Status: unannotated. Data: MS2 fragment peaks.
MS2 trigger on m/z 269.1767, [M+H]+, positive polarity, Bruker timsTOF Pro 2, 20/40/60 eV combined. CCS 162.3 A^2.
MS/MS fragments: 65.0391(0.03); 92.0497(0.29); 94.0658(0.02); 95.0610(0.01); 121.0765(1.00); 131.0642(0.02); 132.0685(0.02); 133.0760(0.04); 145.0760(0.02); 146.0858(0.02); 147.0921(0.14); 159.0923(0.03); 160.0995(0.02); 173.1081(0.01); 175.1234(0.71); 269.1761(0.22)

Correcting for [M+H]+, the parent compound comes out at 269.1767 - 1.0073 = 268.1694 Da.
Neutral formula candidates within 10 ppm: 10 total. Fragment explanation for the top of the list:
C13H21FN4O -1.9 ppm, 97%
C16H20N4 +2.3 ppm, 98%
C15H25ClN2 -4.5 ppm, 58%
C15H24O4 +7.3 ppm, 1%
Consensus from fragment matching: C16H20N4 (+2.3 ppm error, RDBE 9).
The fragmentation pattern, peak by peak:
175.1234 C11H15N2+, loss of C5H6N2
147.0921 C9H11N2+, loss of C7H10N2
133.0760 C8H9N2+, loss of C8H12N2
121.0765 C7H9N2+, loss of C9H12N2
92.0497 C6H6N+, loss of C10H15N3
65.0391 C5H5+, loss of C11H16N4
Portions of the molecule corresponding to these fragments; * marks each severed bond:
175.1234 *C1CCN(c2ccc(C)cn2)CC1
92.0497 *c1ccc(C)cn1
Identified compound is N-[1-(5-methylpyridin-2-yl)piperidin-4-yl]pyridin-2-amine; C16H20N4; c1cccc(NC2CCN(c3ccc(C)cn3)CC2)n1
